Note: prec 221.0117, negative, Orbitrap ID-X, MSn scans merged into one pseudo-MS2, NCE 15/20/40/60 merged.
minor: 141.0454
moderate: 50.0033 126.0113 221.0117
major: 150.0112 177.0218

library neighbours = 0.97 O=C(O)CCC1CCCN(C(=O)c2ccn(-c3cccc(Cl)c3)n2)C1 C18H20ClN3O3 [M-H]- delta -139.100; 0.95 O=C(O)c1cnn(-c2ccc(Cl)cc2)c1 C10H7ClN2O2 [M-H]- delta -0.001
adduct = [M-H]-
neutral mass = 222.0196
candidate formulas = C6H5F3N4S (+1.2 ppm), C8H11FO2S2 (+2.4 ppm), C10H7ClN2O2 (-2.8 ppm); 9 CHNOPSFCl formulas within 5 ppm
formula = C10H7ClN2O2
fragments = 177.0218 C9H6ClN2-, 141.0454 C9H5N2-, 50.0033 C3N-
rdbe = 8
smiles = O=C(O)c1cnn(-c2cccc(Cl)c2)c1
